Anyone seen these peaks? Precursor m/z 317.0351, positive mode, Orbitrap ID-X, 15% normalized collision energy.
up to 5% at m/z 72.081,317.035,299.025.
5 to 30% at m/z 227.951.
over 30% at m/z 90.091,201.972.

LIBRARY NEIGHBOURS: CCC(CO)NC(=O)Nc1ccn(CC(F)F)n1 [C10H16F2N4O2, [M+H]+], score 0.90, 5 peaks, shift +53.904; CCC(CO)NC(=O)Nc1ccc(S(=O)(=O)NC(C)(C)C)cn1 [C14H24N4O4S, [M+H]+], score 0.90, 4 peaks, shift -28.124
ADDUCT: [M+H]+
FORMULA: C8H11F3N4O2S2
FRAGMENTS: 227.951 C4HF3N3OS2+, 201.972 C3H3F3N3S2+, 90.091 C4H12NO+, 72.081 C4H10N+
SMILES: CC(CO)CNC(=O)Nc1nnc(SC(F)(F)F)s1
